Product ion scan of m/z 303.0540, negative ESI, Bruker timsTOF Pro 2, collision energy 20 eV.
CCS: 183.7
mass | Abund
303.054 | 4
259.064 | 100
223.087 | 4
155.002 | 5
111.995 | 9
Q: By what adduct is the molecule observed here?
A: [M-H]-
Q: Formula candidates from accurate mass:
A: C13H15ClF2N2S (+0.1 ppm), C15H13ClN2O3 (-0.6 ppm), C9H16F3N2O2PS (-3.1 ppm); 67 CHNOPSFCl formulas within 10 ppm
Q: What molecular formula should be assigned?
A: C15H13ClN2O3
Q: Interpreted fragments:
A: 259.064 C14H12ClN2O-, 155.002 C6H4ClN2O-, 111.995 C5H3ClN-
Q: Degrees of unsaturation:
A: 10
Q: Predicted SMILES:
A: O=C(NC(Cc1ccccc1)C(=O)O)c1cc(Cl)ccn1
